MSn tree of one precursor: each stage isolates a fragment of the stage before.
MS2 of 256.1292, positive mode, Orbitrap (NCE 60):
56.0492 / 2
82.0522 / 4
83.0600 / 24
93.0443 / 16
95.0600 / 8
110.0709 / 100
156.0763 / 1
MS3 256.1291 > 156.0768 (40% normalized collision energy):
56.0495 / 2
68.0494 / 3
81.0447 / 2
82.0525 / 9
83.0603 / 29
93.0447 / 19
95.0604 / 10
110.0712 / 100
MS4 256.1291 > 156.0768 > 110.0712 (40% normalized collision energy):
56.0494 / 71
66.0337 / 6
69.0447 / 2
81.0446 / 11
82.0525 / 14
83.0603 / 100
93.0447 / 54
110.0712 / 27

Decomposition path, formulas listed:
C11H18N3O4+ -(C5H8O2)-> C6H10N3O2+ -(CH2O2)-> C5H8N3+
1. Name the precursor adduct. [M+H]+
2. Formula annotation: C11H17N3O4
3. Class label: Carboxylic acids and derivatives / Amino acids, peptides, and analogues
4. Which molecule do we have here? Boc-His-OH
5. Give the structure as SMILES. CC(C)(C)OC(=O)NC(Cc1cnc[nH]1)C(=O)O
